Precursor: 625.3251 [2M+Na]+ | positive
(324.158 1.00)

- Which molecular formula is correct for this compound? C18H23NO3
- Assign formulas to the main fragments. 324.158 C18H23NNaO3+
- MS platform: Bruker timsTOF Pro 2
- Collision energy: stepped 20/40/60 eV
- CCS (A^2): 236.1
